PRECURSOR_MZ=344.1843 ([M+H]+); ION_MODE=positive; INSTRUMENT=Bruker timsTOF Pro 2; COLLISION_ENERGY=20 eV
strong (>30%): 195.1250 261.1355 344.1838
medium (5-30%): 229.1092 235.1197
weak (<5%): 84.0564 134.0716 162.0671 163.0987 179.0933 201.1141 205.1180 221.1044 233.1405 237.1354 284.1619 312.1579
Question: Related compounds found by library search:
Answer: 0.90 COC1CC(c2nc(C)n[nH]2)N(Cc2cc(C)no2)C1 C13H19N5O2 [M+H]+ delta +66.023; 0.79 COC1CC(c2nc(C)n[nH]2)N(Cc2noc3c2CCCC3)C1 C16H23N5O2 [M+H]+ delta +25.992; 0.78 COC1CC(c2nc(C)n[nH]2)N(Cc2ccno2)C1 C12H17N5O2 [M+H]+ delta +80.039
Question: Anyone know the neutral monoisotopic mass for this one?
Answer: 343.1757
Question: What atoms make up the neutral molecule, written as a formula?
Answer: C16H21N7O2
Question: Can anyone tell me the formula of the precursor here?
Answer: C16H22N7O2+
Question: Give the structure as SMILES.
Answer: COC1CC(c2nc(C)n[nH]2)N(Cc2cc(-c3cnn(C)c3)no2)C1
